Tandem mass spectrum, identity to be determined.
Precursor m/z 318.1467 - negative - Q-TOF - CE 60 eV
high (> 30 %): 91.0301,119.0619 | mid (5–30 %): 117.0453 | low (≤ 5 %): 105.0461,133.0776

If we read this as [M-H]-, the neutral should be 318.1467 + 1.0073 = 319.1540 Da.
Accurate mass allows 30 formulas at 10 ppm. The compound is C16H21N3O4 (+2.4 ppm, 8 rings plus double bonds).
Observed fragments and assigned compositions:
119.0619 C7H7N2-, loss of C9H13NO4
117.0453 C7H5N2-, loss of C9H15NO4
91.0301 C5H3N2-, loss of C11H17NO4
Answer: C16H21N3O4, O=C(O)CCN(C(=O)c1ccnc(C2CC2)n1)C1CCOCC1
